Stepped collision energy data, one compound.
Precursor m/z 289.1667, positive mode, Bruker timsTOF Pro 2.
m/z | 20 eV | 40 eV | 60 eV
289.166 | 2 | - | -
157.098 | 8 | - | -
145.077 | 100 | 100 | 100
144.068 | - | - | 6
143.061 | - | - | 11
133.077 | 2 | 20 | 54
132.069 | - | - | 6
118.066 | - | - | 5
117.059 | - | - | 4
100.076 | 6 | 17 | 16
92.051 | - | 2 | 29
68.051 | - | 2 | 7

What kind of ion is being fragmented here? [M+H]+
Fragmentation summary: 145.077 C9H9N2+; 143.061 C9H7N2+; 133.077 C8H9N2+; 100.076 C5H10NO+; 92.051 C6H6N+
Formula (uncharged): C15H20N4O2
Annotation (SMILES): c1ccc(C)c2ncc(CN3CC(OC)CC3C(N)=O)n12
